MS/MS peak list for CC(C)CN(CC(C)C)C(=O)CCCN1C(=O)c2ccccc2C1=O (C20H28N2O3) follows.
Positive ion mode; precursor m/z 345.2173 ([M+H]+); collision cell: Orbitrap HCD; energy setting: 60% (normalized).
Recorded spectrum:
{57.070, 23} "C4H9+"; {74.096, 11} "C4H12N+"; {86.060, 13} "C4H8NO+"; {130.159, 23} "C8H20N+"; {142.122, 12} "C8H16NO+"; {148.039, 14} "C8H6NO2+"; {160.039, 100} "C9H6NO2+"; {188.071, 34} "C11H10NO2+"
